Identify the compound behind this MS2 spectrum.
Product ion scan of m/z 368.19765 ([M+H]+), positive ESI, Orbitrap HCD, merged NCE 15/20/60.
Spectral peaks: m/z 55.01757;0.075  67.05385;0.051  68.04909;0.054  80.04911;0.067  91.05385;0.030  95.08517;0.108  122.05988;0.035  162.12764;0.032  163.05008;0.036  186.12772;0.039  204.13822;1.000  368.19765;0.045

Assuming [M+H]+, what neutral mass results? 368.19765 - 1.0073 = 367.1904 Da.
26 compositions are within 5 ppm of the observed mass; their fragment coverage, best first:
C18H26FN3O4 -1.0 ppm, 100%
C21H25N3O3 +2.1 ppm, 100%
C16H26ClN7O +4.5 ppm, 100%
Coverage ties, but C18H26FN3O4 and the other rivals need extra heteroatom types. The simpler C21H25N3O3 is right (+2.1 ppm; RDBE 11).
Fragment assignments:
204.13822 C13H18NO+, loss of C8H8N2O2
95.08517 C7H11+, loss of C14H15N3O3
80.04911 C5H6N+, loss of C16H20N2O3
68.04909 C4H6N+, loss of C17H20N2O3
67.05385 C5H7+, loss of C16H19N3O3
Substructure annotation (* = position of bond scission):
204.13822 *C(=O)CC1(Cn2cccc2)CCCCC1
80.04911 *Cn1cccc1
68.04909 *n1cccc1
67.05385 *CCCCC*
It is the C21H25N3O3 compound drawn as O=C(CC1(Cn2cccc2)CCCCC1)Nc1ccc2c(c1)OCC(=O)N2.
